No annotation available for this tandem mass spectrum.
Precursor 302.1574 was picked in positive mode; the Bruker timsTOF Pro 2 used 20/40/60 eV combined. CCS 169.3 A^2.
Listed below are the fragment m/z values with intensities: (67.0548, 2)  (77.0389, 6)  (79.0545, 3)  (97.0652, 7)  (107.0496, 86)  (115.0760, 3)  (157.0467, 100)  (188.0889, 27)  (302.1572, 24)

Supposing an [M+H]+ ion, M works out to 302.1574 - 1.0073 = 301.1501 Da.
10 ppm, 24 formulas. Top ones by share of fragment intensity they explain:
C10H19N7O4 +0.9 ppm, 100%
C15H24FNO2S -3.5 ppm, 100%
C15H21F2NO3 +3.9 ppm, 100%
C18H20FNO2 +7.7 ppm, 100%
Both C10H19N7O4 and C15H21F2NO3 rationalize the MS/MS pattern to the same extent, and the correct formula is C15H21F2NO3 (+3.9 ppm, RDBE 5).
Explained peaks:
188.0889 C9H12F2NO+, loss of C6H10O2
157.0467 C8H7F2O+, loss of C7H15NO2
107.0496 C7H7O+, loss of C8H15F2NO2; hydroxybenzyl
97.0652 C6H9O+, loss of C9H13F2NO2
77.0389 C6H5+, loss of C9H17F2NO3; phenyl
Substructures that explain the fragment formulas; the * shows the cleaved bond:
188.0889 *N(C)Cc1ccc(OC(F)F)cc1
157.0467 *Cc1ccc(OC(F)F)cc1
107.0496 *Cc1ccc(O*)cc1
97.0652 *CC1(*)CCOCC1
Hence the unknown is FC(F)Oc1ccc(CN(C)C2(CO)CCOCC2)cc1, corresponding to C15H21F2NO3.
